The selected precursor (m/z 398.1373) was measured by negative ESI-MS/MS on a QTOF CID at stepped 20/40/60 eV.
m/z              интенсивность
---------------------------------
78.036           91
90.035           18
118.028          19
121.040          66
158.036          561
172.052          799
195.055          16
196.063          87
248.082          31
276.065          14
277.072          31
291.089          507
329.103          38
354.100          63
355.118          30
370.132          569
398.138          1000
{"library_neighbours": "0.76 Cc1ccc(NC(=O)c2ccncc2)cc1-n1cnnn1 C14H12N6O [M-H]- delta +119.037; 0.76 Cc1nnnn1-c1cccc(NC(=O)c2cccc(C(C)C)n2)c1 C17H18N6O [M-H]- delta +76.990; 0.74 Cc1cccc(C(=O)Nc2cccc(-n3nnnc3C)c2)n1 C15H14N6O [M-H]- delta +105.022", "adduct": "[M-H]-", "formula": "C21H17N7O2", "groups": "amide, benzene ring, pyridine", "smiles": "Cc1nnnn1-c1cccc(NC(=O)c2cccc(NC(=O)c3cccnc3)c2)c1"}
